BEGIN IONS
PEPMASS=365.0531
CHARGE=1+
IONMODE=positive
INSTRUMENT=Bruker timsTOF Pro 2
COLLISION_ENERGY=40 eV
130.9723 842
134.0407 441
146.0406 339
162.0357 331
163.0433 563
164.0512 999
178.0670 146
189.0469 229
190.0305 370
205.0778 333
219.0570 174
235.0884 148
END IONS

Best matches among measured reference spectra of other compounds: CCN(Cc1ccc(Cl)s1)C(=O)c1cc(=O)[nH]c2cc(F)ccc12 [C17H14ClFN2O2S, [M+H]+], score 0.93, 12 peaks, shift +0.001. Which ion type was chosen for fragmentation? [M+H]+. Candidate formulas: C17H14ClFN2O2S (+2.7 ppm), C16H16Cl2F2O3 (+3.8 ppm), C13H12F4N4S2 (+5.1 ppm), C22H8N2O4 (-7.1 ppm), C16H14Cl2N4O2 (-9.8 ppm); 159 CHNOPSFCl formulas within 10 ppm. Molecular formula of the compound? C17H14ClFN2O2S. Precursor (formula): C17H15ClFN2O2S+. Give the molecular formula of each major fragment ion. 190.0305 C10H5FNO2+, 164.0512 C9H7FNO+, 162.0357 C9H5FNO+, 146.0406 C9H5FN+, 134.0407 C8H5FN+. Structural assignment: CCN(Cc1ccc(Cl)s1)C(=O)c1cc(=O)[nH]c2ccc(F)cc12.
